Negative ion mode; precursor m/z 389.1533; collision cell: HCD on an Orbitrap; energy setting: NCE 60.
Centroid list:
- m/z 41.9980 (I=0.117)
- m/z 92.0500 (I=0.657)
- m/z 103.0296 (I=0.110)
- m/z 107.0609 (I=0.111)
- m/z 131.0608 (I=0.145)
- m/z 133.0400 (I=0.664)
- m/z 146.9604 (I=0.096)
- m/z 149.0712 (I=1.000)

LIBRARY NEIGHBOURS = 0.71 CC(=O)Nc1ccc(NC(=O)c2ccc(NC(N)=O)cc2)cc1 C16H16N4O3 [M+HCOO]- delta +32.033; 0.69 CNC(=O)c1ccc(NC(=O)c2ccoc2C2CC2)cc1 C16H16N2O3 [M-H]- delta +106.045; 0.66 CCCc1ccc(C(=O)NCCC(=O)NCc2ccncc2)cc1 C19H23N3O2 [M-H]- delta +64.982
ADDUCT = [M-H]-
NEUTRAL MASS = 390.1604
FORMULA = C21H19FN6O
SMILES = O=C(CCNc1c(-c2ccc(F)cc2)nc2cnccn12)NCc1ccccn1
NAME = 3-{[2-(4-FLUOROPHENYL)IMIDAZO[1,2-A]PYRAZIN-3-YL]AMINO}-N-[(PYRIDIN-2-YL)METHYL]PROPANAMIDE
